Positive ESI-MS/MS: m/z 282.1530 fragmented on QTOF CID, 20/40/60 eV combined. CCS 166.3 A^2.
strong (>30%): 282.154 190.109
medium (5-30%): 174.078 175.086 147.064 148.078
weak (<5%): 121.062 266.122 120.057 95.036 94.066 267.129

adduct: [M+H]+
formula: C13H17F2N5
smiles: CC(C)c1cc(N2CC(CC(F)F)C2)n2ncnc2n1
